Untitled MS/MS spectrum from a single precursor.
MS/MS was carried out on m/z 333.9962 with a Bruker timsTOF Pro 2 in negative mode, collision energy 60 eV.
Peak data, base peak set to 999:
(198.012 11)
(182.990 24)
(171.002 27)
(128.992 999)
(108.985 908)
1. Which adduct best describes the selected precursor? [M-H]-
2. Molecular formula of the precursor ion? C12H10ClFNO5S-
3. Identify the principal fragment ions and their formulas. 128.992 C6H3ClF-, 108.985 C6H2Cl-
4. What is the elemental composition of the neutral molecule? C12H11ClFNO5S
5. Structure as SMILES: C1CN(C(=O)c2ccc(Cl)c(F)c2)C(C(=O)O)CS1(=O)=O
